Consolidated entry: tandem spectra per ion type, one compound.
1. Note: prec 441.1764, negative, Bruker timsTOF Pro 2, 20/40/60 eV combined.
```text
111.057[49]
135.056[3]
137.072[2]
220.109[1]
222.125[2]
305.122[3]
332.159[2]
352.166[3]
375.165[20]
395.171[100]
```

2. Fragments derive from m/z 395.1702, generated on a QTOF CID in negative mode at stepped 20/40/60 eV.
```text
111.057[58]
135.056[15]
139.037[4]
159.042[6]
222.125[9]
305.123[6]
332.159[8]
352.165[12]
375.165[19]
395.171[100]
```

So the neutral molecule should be 396.1782 from 441.1764 as [M+HCOO]-; 396.1775 from 395.1702 as [M-H]-.
formula	C19H23F3N4O2
fragments	from the [M+HCOO]- precursor, 395.171 C19H22F3N4O2-; 305.122 C15H15F2N4O-; 135.056 C7H7N2O-; 111.057 C5H7N2O-
name	3-{1-[5-(propan-2-yl)-1,2,4-oxadiazol-3-yl]cyclopentyl}-1-(2,2,2-trifluoro-1-phenylethyl)urea
smiles	N(C(=O)NC1(c2noc(C(C)C)n2)CCCC1)C(c1ccccc1)C(F)(F)F
